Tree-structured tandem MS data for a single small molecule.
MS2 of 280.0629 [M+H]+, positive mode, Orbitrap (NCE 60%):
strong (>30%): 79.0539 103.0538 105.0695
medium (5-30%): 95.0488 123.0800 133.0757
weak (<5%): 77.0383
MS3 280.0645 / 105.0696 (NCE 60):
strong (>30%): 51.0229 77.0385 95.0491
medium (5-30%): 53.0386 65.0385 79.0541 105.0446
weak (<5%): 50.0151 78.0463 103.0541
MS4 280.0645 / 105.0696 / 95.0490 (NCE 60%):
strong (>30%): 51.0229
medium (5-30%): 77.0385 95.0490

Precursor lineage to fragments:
C13H14NO4S+, minus C5H5NO4S gives C8H9+
Q: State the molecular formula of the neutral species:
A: C13H13NO4S
Q: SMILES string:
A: Cc1ccc(S(=O)(=O)NC(=O)c2ccco2)cc1C
